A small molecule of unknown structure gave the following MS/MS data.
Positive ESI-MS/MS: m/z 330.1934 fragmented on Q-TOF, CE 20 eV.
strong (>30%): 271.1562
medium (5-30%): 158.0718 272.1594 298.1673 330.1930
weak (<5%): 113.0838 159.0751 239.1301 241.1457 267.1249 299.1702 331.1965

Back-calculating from [M+H]+, 330.1934 - 1.0073 yields a neutral mass of 329.1861 Da.
Note: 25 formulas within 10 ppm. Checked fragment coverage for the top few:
C17H23N5O2 +2.9 ppm, 88%
C9H27N7O4S +4.9 ppm, 88%
C12H23F4N5O +6.8 ppm, 85%
C16H27NO6 +6.9 ppm, 84%
C14H29F2NO3S +7.6 ppm, 88%
Equal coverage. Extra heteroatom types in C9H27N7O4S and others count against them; C17H23N5O2 stands (+2.9 ppm, RDBE 9).
Consistent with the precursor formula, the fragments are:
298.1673 C16H20N5O+, loss of methanol (CH4O)
271.1562 C15H19N4O+, loss of C2H5NO
241.1457 C14H17N4+, loss of C3H7NO2
158.0718 C9H8N3+, loss of C8H16N2O2
Which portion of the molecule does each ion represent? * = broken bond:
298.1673 *CC1(C(=O)NC)CCCN1Cc1cnn(-c2ccccc2)n1
271.1562 *C1(COC)CCCN1Cc1cnn(-c2ccccc2)n1
241.1457 *CC1(*)CCCN1Cc1cnn(-c2ccccc2)n1
158.0718 *Cc1cnn(-c2ccccc2)n1
It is 2-(methoxymethyl)-N-methyl-1-[(2-phenyl-2H-1,2,3-triazol-4-yl)methyl]pyrrolidine-2-carboxamide, C17H23N5O2; SMILES string CNC(=O)C1(COC)CCCN1Cc1cnn(-c2ccccc2)n1.
